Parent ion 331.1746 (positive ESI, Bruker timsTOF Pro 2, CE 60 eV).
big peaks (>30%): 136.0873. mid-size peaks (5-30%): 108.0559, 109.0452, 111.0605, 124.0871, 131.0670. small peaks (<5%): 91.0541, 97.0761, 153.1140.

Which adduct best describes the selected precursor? [M+H]+
What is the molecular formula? C15H21F3N4O
Translate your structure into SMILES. O=C(NCCc1nnc2n1CCC2)C1CCCCC1C(F)(F)F
